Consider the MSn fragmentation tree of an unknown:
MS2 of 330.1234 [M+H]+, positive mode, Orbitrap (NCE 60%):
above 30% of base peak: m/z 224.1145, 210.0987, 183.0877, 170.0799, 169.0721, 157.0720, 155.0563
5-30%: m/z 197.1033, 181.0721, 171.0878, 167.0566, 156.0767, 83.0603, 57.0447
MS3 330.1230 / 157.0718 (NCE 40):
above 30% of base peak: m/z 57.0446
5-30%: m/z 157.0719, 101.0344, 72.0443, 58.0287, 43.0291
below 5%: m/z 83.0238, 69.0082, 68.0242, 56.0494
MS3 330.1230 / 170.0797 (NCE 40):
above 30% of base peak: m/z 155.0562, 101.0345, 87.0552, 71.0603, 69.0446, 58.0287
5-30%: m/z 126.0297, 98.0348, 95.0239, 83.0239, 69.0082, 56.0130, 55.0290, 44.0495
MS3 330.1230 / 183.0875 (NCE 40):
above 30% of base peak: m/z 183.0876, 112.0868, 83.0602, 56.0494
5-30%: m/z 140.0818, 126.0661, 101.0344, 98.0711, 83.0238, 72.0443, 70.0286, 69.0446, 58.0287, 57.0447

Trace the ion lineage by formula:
C12H20N5O4S+, minus C7H11NO2S gives C5H9N4O2+
C12H20N5O4S+, minus C6H10NO2S gives C6H10N4O2+
C12H20N5O4S+, minus C5H9NO2S gives C7H11N4O2+
{"formula": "C12H19N5O4S", "name": "2-[4-(cyclopropanesulfonyl)piperazin-1-yl]-4,6-dimethoxy-1,3,5-triazine", "smiles": "COc1nc(OC)nc(N2CCN(S(=O)(=O)C3CC3)CC2)n1"}
